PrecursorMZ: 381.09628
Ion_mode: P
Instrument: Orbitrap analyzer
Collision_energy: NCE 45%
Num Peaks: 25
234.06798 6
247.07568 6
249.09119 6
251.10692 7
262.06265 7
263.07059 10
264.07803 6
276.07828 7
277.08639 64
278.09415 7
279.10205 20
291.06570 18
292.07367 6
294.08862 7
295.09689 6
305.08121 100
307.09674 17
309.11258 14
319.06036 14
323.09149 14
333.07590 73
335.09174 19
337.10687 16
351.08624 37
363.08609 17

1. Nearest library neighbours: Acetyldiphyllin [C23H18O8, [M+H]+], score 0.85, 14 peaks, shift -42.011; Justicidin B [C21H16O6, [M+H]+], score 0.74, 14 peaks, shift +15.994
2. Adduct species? [M+H]+
3. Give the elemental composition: C21H16O7
4. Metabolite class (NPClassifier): Shikimates and Phenylpropanoids > Lignans > Arylnaphthalene and aryltetralin lignans
5. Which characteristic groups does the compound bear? lactone, phenol, methoxy, benzene ring
6. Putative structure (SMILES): COc1cc2c(O)c3c(c(-c4ccc5c(c4)OCO5)c2cc1OC)C(=O)OC3
7. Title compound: Diphyllin
8. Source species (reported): Cleistanthus collinus, Justicia procumbens, Taiwania cryptomerioides, Haplophyllum vulcanicum and others
